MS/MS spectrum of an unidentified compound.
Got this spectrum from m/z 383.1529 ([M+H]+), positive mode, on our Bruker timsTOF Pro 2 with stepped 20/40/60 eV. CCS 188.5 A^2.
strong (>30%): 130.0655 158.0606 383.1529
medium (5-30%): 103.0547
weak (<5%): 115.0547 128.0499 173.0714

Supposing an [M+H]+ ion, M works out to 383.1529 - 1.0073 = 382.1456 Da.
110 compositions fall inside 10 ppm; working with C22H23ClN2O2 (+2.1 ppm; RDBE 12).
Fragment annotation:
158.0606 C10H8NO+, loss of C12H16ClNO
130.0655 C9H8N+, loss of C13H16ClNO2
128.0499 C9H6N+, loss of C13H18ClNO2
115.0547 C9H7+, loss of C13H17ClN2O2
103.0547 C8H7+, loss of C14H17ClN2O2
Putative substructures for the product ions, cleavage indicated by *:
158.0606 *Cc1cc2ccccc2[nH]c1=O
Conclusion: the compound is CC1(C)COC(c2ccccc2Cl)CN1Cc1cc2ccccc2[nH]c1=O, formula C22H23ClN2O2.
